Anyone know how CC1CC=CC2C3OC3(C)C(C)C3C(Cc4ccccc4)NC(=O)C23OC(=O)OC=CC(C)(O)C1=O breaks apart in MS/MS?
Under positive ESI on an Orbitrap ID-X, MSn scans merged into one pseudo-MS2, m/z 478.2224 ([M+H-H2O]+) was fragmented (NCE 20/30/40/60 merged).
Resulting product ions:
(43.0179 26.0) = C2H3O+, (77.0386 27.6) = C6H5+, (91.0540 100.0) = C7H7+, (103.0542 37.1) = C8H7+, (120.0807 60.5) = C8H10N+, (125.0596 65.7), (128.0621 20.2), (177.0914 18.1), (240.1385 19.8), (258.1483 24.0), (310.1810 18.5), (336.1962 18.6)
